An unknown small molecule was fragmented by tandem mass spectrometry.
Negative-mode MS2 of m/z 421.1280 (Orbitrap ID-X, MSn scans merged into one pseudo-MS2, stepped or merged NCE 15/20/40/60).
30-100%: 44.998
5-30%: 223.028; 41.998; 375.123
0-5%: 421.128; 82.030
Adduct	[M+HCOO]-
Neutral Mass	376.1302
Diagnostic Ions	41.998 = cyanate
Formula	C18H21ClN4O3
Smiles	Cc1cc(C2CCCN2C(=O)CNC(=O)NCc2ccc(Cl)cc2)no1
